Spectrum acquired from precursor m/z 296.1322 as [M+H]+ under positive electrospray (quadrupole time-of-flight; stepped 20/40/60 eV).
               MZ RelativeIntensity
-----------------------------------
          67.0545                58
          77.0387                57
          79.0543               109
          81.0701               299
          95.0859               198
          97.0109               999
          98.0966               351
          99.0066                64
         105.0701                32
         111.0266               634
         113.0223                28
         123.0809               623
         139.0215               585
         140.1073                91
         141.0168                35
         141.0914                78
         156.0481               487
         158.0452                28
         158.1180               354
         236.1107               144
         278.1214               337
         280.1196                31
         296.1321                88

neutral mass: 295.1242
candidate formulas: C15H21NO3S (+2.4 ppm), C10H22ClN5OS (+5.3 ppm), C11H21NO8 (-6.1 ppm), C10H19F2N5OS (-9.9 ppm); 21 CHNOPSFCl formulas within 10 ppm
formula: C15H21NO3S
fragments: 156.0481 C7H10NOS+; 139.0215 C7H7OS+; 123.0809 C8H11O+; 111.0266 C6H7S+; 97.0109 C5H5S+
smiles: O=C(O)CC1(NC(=O)CCc2ccsc2)CCCCC1
